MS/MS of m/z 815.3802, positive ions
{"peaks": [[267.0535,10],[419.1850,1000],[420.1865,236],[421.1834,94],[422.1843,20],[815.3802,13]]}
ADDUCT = [2M+Na]+
FORMULA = C17H28N6O3S
INSTRUMENT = Bruker timsTOF Pro 2
COLLISION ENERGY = stepped 20/40/60 eV
CCS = 281.8
